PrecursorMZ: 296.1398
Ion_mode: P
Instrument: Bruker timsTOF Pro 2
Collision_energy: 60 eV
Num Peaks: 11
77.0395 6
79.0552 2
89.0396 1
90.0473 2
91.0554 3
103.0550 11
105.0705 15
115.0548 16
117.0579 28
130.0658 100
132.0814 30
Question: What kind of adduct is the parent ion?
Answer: [M+H]+
Question: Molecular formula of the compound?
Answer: C17H17N3O2
Question: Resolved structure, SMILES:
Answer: NC(=O)c1ccc(NC(=O)C2Cc3ccccc3CN2)cc1
Question: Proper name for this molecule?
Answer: N-(4-carbamoylphenyl)-1,2,3,4-tetrahydroisoquinoline-3-carboxamide
